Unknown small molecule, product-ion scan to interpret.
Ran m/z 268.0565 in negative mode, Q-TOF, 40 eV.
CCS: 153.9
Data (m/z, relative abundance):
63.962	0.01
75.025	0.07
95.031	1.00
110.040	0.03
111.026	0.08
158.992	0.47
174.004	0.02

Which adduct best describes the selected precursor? [M-H]-. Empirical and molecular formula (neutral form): C11H12FN3O2S. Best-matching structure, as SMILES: c1cc(F)cc(S(=O)(=O)Nc2c(C)n[nH]c2C)c1.
